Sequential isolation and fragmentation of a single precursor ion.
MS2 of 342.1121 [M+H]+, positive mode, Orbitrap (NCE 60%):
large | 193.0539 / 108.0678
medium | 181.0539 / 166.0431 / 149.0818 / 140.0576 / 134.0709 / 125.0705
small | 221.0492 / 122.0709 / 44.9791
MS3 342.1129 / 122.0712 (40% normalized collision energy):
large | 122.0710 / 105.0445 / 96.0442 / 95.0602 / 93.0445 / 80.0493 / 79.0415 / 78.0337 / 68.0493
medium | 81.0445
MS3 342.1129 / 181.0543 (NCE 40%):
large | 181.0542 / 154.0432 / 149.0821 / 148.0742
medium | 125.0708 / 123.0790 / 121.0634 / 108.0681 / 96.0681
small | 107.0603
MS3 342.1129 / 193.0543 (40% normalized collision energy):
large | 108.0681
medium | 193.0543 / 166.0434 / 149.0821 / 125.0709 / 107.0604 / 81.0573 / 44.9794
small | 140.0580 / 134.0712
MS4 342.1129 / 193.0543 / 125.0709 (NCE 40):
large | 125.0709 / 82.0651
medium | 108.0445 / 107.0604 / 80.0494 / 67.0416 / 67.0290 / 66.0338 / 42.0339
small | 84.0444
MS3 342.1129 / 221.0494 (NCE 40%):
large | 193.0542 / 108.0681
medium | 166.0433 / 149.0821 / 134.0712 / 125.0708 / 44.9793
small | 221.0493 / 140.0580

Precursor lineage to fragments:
C15H16N7OS+, minus C9H8N4OS gives C6H8N3+
C15H16N7OS+, minus C8H7N3O gives C7H9N4S+
C15H16N7OS+, minus C7H7N3O gives C8H9N4S+
C15H16N7OS+, minus C6H7N3 gives C9H9N4OS+
From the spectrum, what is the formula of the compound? C15H15N7OS
Resolved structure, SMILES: Cc1cc(C)n2nc(SCC(=O)NN=Cc3cccnc3)nc2n1
